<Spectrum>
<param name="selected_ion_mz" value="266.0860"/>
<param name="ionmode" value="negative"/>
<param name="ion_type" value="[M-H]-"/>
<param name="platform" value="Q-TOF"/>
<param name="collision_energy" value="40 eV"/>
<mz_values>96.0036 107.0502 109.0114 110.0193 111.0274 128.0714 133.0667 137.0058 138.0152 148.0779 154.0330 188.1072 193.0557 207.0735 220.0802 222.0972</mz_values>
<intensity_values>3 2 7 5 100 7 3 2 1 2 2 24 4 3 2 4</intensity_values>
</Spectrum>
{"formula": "C13H17NO3S", "smiles": "Cc1cc(C(=O)N2CCC(C(=O)O)CC2)c(C)s1", "name": "1-(2,5-dimethylthiophene-3-carbonyl)piperidine-4-carboxylic acid"}
